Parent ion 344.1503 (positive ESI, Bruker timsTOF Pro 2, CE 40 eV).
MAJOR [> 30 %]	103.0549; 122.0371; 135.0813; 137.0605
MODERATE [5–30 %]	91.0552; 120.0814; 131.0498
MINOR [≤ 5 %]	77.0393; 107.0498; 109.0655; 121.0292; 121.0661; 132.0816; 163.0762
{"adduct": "[M+H]+", "formula": "C19H21NO5", "diagnostic_ions": "77.0393 = phenyl", "smiles": "COC(=O)C(C)(NC(=O)COc1ccccc1OC)c1ccccc1"}
